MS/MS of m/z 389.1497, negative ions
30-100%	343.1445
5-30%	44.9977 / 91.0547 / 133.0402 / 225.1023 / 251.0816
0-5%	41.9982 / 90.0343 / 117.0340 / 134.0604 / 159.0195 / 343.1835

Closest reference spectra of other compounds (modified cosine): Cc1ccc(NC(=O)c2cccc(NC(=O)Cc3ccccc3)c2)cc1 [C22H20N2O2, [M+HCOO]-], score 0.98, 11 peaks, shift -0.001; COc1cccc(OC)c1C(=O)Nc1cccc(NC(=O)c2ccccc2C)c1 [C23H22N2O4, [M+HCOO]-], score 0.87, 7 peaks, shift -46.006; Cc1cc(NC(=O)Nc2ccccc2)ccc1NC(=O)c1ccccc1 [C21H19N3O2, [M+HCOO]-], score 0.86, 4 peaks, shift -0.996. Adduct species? [M+HCOO]-. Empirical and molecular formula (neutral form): C22H20N2O2. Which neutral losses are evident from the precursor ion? CH2O2 (formic acid from the adduct) to 343.1445. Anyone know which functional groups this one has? amide, benzene ring. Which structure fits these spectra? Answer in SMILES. Cc1ccccc1C(=O)Nc1cccc(NC(=O)Cc2ccccc2)c1. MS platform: Orbitrap ID-X, MSn scans merged into one pseudo-MS2. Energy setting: stepped or merged NCE 15/20/40/60.
